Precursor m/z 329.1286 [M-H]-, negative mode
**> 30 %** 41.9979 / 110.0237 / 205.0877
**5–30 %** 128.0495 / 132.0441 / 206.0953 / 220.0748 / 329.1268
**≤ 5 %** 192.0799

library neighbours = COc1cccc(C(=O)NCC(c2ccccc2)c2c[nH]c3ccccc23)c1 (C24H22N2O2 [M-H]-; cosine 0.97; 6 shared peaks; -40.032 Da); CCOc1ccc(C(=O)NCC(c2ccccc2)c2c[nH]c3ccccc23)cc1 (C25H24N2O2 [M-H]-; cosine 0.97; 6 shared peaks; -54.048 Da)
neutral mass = 330.1368
formula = C21H18N2O2
smiles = O=C(NCC(c1ccccc1)c1c[nH]c2ccccc12)c1ccco1
name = N-[2-(1H-indol-3-yl)-2-phenylethyl]furan-2-carboxamide
instrument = Orbitrap ID-X
collision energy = NCE 30
